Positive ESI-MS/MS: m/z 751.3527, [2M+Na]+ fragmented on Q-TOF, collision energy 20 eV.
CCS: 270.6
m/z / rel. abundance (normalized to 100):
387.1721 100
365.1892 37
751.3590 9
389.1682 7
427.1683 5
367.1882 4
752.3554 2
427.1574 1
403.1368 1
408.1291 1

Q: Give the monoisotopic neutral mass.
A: 364.1821
Q: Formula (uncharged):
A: C19H28N2O3S
Q: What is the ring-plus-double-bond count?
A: 7
